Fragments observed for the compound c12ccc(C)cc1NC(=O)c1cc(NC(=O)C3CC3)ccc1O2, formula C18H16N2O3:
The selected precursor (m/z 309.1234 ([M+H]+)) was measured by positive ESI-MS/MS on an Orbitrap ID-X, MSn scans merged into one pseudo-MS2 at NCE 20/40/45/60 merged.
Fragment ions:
- abundant: 93.057,120.044,239.081,309.123
- less abundant: 65.038,69.033,148.039,188.071
